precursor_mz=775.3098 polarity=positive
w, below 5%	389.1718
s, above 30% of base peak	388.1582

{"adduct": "[2M+H]+", "formula": "C19H19F2N5O2", "fragments": "388.1582 C19H20F2N5O2+", "instrument": "Bruker timsTOF Pro 2", "collision_energy": "20 eV", "ccs": "265.7"}
